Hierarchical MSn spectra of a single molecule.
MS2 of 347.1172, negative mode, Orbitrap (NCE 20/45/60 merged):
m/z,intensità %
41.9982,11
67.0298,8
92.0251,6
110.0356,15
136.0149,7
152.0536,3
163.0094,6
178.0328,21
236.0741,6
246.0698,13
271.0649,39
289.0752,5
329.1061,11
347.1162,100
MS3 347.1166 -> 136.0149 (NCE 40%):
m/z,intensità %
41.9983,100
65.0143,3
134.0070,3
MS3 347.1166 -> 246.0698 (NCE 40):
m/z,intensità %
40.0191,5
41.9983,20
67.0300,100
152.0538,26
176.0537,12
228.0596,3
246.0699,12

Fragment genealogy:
C16H19N4O3S- -(C4H7NO2)-> C12H12N3OS-
Ionization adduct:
[M-H]-
Suggest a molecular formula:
C16H20N4O3S
Give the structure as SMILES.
CC1(C)Cc2c(sc(NC(=O)c3ccn[nH]3)c2C(N)=O)C(C)(C)O1
